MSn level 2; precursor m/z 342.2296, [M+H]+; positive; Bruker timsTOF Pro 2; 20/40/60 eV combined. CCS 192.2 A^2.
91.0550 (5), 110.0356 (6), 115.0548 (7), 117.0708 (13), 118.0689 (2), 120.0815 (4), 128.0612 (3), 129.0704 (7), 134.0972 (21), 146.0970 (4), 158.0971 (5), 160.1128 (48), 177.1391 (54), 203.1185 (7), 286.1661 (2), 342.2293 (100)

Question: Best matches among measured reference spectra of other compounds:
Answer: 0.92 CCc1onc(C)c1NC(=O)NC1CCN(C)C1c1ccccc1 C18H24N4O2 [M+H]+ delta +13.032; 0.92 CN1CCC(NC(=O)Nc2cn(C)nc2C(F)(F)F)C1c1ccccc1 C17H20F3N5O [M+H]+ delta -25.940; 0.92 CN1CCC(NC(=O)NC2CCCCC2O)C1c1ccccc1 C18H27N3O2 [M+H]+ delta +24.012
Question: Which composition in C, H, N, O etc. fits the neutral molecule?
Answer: C19H27N5O
Question: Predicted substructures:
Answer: tertiary amine; urea; benzene ring; pyrrolidine; pyrazole
Question: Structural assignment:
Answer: CN1CCC(NC(=O)Nc2cnn(C(C)(C)C)c2)C1c1ccccc1
